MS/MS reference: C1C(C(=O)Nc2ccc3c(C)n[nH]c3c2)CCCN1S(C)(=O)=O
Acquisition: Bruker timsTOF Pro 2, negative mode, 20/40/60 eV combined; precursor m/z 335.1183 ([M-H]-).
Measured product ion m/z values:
s (over 30%)	146.0727 257.1410 335.1188
m (5 to 30%)	118.0664 120.0131
w (up to 5%)	78.9865 131.0484 158.0726
Ion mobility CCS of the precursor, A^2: 181.2
